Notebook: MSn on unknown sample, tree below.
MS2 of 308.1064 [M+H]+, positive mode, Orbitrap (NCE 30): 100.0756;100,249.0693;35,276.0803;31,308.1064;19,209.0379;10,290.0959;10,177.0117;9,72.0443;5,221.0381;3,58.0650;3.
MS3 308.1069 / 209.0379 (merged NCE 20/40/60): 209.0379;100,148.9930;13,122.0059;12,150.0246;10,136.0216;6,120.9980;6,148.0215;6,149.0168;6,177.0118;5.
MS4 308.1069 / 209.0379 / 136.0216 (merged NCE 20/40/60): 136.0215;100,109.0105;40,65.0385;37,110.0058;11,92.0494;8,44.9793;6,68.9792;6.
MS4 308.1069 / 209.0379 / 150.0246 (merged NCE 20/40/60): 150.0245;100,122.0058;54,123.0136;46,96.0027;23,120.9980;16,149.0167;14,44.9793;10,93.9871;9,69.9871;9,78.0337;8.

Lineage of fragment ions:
C14H18N3O3S+, minus C5H9NO gives C9H9N2O2S+, minus C2H3NO2 gives C7H6NS+
C14H18N3O3S+, minus C5H9NO gives C9H9N2O2S+, minus C2H3O2 gives C7H6N2S+
Formula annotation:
C14H17N3O3S
Compound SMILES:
COC(=O)c1cnc(NCCCNC(C)=O)c2ccsc12
